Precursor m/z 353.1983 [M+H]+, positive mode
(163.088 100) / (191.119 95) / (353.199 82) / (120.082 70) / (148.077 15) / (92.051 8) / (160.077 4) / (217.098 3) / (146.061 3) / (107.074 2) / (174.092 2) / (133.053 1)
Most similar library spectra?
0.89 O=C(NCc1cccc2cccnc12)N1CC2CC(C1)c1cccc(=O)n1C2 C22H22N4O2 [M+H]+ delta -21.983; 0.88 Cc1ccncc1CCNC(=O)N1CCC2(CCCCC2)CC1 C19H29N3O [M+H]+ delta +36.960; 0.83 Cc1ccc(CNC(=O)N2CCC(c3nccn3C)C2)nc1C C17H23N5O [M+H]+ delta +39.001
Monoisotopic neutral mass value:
352.1899
MolecularFormula:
C20H24N4O2
Q: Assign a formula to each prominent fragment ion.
191.119 C11H15N2O+; 163.088 C9H11N2O+; 148.077 C9H10NO+; 120.082 C8H10N+; 92.051 C6H6N+
IHD?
11
Compound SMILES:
Cc1cccnc1CCNC(=O)N1CC2CC(C1)c1cccc(=O)n1C2
Instrument:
Bruker timsTOF Pro 2
Collision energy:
stepped 20/40/60 eV
Collision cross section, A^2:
173.2
